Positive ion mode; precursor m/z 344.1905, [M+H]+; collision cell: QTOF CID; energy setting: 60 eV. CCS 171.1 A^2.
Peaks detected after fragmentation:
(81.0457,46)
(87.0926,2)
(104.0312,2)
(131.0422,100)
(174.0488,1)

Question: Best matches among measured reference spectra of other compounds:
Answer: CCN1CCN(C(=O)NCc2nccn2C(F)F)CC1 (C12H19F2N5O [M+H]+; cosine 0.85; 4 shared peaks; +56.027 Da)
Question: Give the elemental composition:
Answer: C15H23F2N5O2
Question: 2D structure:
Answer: CC(C)(C)C(=O)N1CCN(C(=O)NCc2nccn2C(F)F)CC1
